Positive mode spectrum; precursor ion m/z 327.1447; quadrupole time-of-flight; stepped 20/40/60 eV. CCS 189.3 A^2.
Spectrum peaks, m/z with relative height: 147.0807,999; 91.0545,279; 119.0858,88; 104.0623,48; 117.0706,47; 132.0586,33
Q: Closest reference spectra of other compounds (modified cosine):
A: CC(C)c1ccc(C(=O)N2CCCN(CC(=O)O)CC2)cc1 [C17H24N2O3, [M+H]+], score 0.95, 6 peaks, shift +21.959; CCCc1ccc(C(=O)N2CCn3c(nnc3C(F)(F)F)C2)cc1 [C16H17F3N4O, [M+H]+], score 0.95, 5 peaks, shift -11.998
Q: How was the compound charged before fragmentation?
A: [M+H]+
Q: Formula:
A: C17H18N4O3
Q: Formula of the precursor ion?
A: C17H19N4O3+
Q: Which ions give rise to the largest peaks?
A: 147.0807 C10H11O+; 119.0858 C9H11+; 117.0706 C9H9+; 104.0623 C8H8+; 91.0545 C7H7+
Q: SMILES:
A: CC(C)c1ccc(C(=O)NCCn2cc(C#N)c(=O)[nH]c2=O)cc1
Q: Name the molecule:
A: N-[2-(5-cyano-2,4-dioxo-1,2,3,4-tetrahydropyrimidin-1-yl)ethyl]-4-(propan-2-yl)benzamide
